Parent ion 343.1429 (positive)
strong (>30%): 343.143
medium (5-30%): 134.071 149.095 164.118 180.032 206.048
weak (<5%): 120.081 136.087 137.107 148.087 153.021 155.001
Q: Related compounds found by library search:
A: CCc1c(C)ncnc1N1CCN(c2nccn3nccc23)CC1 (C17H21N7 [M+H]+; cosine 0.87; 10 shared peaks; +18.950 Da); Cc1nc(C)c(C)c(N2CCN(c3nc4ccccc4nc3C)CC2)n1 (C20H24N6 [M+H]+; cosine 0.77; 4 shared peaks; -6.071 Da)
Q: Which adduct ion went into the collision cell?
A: [M+H]+
Q: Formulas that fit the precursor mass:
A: C12H24FN2O6P (+0.1 ppm), C17H19ClN6 (-1.0 ppm), C11H20F2N4O6 (+1.6 ppm), C15H23FN4S2 (+2.4 ppm), C14H19F5N2O2 (-3.1 ppm); 32 CHNOPSFCl formulas within 5 ppm
Q: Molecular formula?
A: C17H19ClN6
Q: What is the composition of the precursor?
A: C17H20ClN6+
Q: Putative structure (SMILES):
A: N1(c2ncnc(C)c2CC)CCN(c2ncc(C#N)cc2Cl)CC1
Q: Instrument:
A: Orbitrap ID-X
Q: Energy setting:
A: NCE 15/20/45/60 merged
